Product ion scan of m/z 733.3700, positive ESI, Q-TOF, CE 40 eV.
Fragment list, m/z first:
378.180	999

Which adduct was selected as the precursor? [2M+Na]+
Empirical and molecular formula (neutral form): C20H25N3O3
